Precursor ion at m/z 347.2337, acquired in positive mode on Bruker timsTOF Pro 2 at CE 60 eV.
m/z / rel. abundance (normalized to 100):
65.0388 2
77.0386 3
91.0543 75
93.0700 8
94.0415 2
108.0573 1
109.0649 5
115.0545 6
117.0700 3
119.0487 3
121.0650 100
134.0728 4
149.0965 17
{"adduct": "[M+H]+", "formula": "C20H30N2O3", "smiles": "COc1ccccc1C(C)(C)C(=O)N1CCN(C2CCCC2O)CC1"}
